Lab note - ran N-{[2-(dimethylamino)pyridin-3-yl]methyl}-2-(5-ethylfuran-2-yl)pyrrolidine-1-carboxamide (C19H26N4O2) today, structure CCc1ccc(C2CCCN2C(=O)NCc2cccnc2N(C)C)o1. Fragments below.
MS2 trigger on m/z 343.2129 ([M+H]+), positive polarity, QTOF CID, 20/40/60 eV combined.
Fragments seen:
abundant [30-100%]: 135.092; 178.098; 92.050. less abundant [5-30%]: 123.091; 166.123; 149.097; 343.214. low abundance [0-5%]: 91.055; 94.066; 192.103; 131.086; 70.066; 108.081.
Collision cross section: 184.7
